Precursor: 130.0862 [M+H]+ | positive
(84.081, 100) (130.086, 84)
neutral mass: 129.0790
candidate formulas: C6H11NO2 (-0.4 ppm)
formula: C6H11NO2
fragments: 84.081 C5H10N+
neutral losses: CH2O2 (formic acid (or H2O + CO)) to 84.081
groups: carboxylic acid, tertiary amine, pyrrolidine
smiles: C1CCCN1CC(=O)O
name: 2-(Pyrrolidin-1-yl)acetic acid
instrument: Orbitrap ID-X
collision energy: NCE 20
